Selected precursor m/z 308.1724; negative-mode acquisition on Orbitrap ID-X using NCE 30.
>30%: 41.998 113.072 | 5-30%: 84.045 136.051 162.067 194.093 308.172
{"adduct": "[M-H]-", "candidate_formulas": "C12H25F2N5S (-0.6 ppm), C14H23N5O3 (-1.3 ppm), C14H26ClF2N3 (+4.3 ppm); 6 CHNOPSFCl formulas within 5 ppm", "formula": "C14H23N5O3", "diagnostic_ions": "41.998 = cyanate", "groups": "lactam; methoxy; urea; piperazine; pyrazole", "smiles": "COCCn1nc(C)c(NC(=O)N2CCNC(=O)C2C)c1C"}
